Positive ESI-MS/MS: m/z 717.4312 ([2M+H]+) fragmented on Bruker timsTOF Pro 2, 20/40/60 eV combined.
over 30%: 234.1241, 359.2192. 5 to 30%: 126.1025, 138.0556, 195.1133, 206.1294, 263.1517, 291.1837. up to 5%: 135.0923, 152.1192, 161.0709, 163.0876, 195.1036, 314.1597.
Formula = C18H26N6O2
Smiles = CCN1C(=O)CC(C(=O)N(C)CCn2cccn2)C1c1cnn(C)c1C
